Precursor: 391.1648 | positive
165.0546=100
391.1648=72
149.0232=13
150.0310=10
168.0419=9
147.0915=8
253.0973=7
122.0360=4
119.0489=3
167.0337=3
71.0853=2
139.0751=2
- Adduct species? [M+H]+
- What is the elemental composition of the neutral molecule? C23H22N2O4
- Main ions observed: 165.0546 C9H9O3+, 150.0310 C8H6O3+, 149.0232 C8H5O3+
- Which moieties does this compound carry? amide; methoxy; benzene ring
- Annotated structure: COc1cccc(OC)c1C(=O)Nc1cccc(NC(=O)c2ccccc2C)c1
- Instrument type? Orbitrap ID-X
- Which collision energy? stepped or merged NCE 20/30/60
